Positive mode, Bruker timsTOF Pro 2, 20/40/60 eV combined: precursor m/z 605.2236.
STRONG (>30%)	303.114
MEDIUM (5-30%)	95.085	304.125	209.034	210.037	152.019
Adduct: [2M+H]+
Theoretical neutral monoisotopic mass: 302.1089
Which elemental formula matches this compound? C16H18N2O2S
Formula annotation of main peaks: 95.085 C7H11+
Total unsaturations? 9
Which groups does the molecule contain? amide, pyridine, thiophene
Molecular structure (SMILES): O=C(Cn1ccc(=O)c2sccc21)NC(C1CC1)C1CC1
Identified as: N-(dicyclopropylmethyl)-2-{7-oxo-4H,7H-thieno[3,2-b]pyridin-4-yl}acetamide
